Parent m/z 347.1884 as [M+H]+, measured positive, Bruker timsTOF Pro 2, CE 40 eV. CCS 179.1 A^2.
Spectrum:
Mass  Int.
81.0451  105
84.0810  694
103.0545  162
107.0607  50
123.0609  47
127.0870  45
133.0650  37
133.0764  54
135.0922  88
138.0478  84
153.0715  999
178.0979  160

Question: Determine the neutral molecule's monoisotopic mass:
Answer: 346.1805
Question: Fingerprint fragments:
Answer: 84.0810 = tetrahydropyridinium (piperidine type)
Question: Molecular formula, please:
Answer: C18H23FN4O2
Question: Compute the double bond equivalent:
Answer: 9
Question: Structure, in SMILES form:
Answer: COc1cccc(F)c1C(C)NC(=O)N1CCCCC1c1cn[nH]c1
